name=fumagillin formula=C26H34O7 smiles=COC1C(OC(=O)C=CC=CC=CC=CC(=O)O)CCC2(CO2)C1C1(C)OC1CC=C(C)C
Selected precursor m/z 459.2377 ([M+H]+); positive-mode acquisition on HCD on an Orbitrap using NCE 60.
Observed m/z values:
69.070,0.28 [C5H9+] 79.054,0.46 [C6H7+] 91.054,0.46 [C7H7+] 93.069,0.18 [C7H9+] 95.049,0.16 [C6H7O+] 103.054,0.61 [C8H7+] 105.070,0.37 [C8H9+] 107.049,0.13 [C7H7O+] 117.070,0.17 [C9H9+] 119.085,0.16 [C9H11+] 121.065,0.18 [C8H9O+] 131.049,1.00 [C9H7O+]
